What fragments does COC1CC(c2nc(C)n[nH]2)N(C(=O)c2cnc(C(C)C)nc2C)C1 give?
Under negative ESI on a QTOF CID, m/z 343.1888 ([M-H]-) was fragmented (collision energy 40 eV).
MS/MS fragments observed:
strong (>30%): 188.0834 [C10H10N3O-] 135.0934 [C8H11N2-] 120.0571 [C6H6N3-] 122.0730 [C6H8N3-] 160.0882 [C9H10N3-]
medium (5-30%): 132.0569 [C7H6N3-] 147.0675 [C7H7N4-] 175.0628 [C8H7N4O-] 164.0830 [C8H10N3O-] 137.0597 149.0836 [C7H9N4-] 311.1623 [C16H19N6O-] 173.0593 178.0984 [C9H12N3O-] 152.0834 [C7H10N3O-]
weak (<5%): 108.0564 [C5H6N3-] 172.0517 [C9H6N3O-] 268.1570 121.0651 149.0602
